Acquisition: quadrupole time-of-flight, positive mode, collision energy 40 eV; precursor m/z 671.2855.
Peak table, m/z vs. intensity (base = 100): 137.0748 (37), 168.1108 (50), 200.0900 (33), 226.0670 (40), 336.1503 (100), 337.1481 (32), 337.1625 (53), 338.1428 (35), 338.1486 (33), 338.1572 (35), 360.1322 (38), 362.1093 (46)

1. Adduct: [2M+H]+
2. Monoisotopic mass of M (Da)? 335.1401
3. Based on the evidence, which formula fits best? C17H22ClN3O2
4. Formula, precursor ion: C34H45Cl2N6O4+
5. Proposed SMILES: COCC(c1ccc(Cl)cc1)N(C)C(=O)Cc1c(C)n[nH]c1C
